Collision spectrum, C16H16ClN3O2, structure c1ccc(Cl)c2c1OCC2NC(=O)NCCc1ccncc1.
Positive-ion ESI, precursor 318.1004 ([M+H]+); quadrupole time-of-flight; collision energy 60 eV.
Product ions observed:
77.040(9) <C6H5+> / 78.035(7) <C5H4N+> / 79.055(5) <C6H7+> / 94.066(3) <C6H8N+> / 106.066(100) <C7H8N+> / 125.015(5) <C7H6Cl+>
